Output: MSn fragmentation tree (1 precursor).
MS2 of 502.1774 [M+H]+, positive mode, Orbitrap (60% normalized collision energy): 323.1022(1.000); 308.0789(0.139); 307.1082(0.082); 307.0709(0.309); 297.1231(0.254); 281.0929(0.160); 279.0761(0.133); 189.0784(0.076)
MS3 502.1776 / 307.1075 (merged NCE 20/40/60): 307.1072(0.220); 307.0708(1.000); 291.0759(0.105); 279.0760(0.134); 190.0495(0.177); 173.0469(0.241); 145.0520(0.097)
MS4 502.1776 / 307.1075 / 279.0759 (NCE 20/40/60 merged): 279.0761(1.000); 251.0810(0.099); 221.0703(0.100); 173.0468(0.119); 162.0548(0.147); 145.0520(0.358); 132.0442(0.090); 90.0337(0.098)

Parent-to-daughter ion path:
C28H25FN3O5+, minus C10H10FNO2 gives C18H15N2O3+, minus C2H4 gives C16H11N2O3+
1. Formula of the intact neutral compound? C28H24FN3O5
2. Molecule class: Ethers
3. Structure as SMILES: c1cc(Oc2ccc(NC(=O)C3(C(=O)Nc4ccc(F)cc4)CC3)cc2)c2cc(OC)c(OC)cc2n1
4. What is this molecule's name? Cabozantinib
